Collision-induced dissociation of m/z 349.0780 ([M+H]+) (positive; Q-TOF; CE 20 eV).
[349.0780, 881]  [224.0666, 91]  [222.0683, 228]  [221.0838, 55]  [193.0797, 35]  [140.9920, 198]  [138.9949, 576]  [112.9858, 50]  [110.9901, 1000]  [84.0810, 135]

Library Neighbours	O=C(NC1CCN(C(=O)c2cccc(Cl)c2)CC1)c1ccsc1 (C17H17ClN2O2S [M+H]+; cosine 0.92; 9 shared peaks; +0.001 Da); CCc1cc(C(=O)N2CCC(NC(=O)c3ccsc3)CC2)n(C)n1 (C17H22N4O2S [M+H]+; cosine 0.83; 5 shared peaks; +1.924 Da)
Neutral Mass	348.0699
Formula	C17H17ClN2O2S
Fragments	222.0683 C12H13ClNO+; 221.0838 C12H14ClN2+; 138.9949 C7H4ClO+; 110.9901 C5H3OS+; 84.0810 C5H10N+
Name	N-[1-(2-chlorobenzoyl)piperidin-4-yl]thiophene-3-carboxamide
Smiles	O=C(NC1CCN(C(=O)c2ccccc2Cl)CC1)c1ccsc1
